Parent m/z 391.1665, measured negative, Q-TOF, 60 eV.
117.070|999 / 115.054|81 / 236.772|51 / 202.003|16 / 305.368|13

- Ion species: [M-H]-
- Elemental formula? C23H24N2O4
- What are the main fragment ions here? 117.070 C9H9-, 115.054 C9H7-
- Connectivity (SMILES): CCC(=O)N1CCc2cc(C(=O)N3CC(C(=O)O)C(c4ccccc4)C3)ccc21
